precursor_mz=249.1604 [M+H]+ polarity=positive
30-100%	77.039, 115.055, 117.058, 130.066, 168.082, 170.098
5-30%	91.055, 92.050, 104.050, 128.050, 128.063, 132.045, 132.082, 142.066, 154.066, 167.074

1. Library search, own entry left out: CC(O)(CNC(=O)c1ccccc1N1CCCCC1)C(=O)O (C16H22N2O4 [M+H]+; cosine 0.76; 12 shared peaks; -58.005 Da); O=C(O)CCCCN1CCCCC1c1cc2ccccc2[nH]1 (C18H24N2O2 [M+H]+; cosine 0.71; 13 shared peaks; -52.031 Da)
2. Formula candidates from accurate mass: C7H20N8S (-0.2 ppm), C11H21FN2O3 (-2.0 ppm), C14H20N2O2 (+2.6 ppm), C12H25O3P (-4.1 ppm); 7 CHNOPSFCl formulas within 10 ppm
3. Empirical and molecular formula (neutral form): C14H20N2O2
4. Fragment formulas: 168.082 C12H10N+, 130.066 C9H8N+, 117.058 C8H7N+
5. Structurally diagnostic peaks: 77.039 = phenyl
6. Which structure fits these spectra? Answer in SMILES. O=C(NCCO)c1ccccc1NCC1CCC1
7. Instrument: Bruker timsTOF Pro 2
8. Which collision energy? 60 eV
9. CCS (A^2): 160.9
